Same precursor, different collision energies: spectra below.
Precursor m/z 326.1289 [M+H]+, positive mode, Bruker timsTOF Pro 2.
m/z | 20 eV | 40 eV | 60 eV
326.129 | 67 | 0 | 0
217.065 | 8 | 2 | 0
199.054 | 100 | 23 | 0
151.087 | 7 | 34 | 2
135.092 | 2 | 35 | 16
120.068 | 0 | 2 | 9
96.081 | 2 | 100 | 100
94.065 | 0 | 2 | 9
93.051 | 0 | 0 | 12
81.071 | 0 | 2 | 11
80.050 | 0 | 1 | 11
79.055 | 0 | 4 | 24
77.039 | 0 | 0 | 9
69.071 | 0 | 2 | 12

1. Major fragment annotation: 199.054 C8H11N2O2S+, 135.092 C8H11N2+, 69.071 C5H9+
2. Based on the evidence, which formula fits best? C13H19N5O3S
3. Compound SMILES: CC(C)c1nc(NS(=O)(=O)c2cn3c(n2)CCCC3C)no1
